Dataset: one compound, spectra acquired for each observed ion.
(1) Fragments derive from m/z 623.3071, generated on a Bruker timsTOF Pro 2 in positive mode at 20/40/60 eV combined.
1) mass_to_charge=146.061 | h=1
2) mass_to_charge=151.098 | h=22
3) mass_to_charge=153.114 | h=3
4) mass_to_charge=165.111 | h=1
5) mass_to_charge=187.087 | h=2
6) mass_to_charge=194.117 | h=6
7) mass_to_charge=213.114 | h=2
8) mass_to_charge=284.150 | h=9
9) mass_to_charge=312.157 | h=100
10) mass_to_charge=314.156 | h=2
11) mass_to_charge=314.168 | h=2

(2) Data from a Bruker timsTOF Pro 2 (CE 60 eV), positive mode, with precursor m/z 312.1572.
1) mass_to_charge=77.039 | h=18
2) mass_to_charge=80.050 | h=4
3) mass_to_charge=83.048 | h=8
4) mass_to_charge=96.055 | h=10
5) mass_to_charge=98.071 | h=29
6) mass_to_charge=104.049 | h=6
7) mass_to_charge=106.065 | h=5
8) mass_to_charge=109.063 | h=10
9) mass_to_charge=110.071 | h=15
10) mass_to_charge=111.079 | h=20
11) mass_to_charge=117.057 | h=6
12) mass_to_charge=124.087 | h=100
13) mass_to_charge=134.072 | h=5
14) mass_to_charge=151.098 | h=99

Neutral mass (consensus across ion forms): 311.1499 from 623.3071 as [2M+H]+; 311.1499 from 312.1572 as [M+H]+
- What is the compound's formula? C15H17N7O
- Can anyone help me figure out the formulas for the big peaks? from the [2M+H]+ precursor, 312.157 C15H18N7O+, 151.098 C7H11N4+
- SMILES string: CCc1nnc2n1CCN(C(=O)Cn1nnc3ccccc31)C2
